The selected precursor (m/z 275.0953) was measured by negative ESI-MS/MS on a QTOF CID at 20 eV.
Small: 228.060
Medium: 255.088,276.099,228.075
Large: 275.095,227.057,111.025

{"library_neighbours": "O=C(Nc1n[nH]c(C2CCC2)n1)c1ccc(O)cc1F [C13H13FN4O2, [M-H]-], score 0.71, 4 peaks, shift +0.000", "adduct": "[M-H]-", "formula": "C13H13FN4O2", "fragments": "255.088 C13H11N4O2-, 227.057 C11H7N4O2-, 111.025 C6H4FO-", "smiles": "C1CCCc2nnc(NC(=O)c3c(O)cccc3F)n21", "name": "2-fluoro-6-hydroxy-N-{5H,6H,7H,8H-[1,2,4]triazolo[4,3-a]pyridin-3-yl}benzamide"}
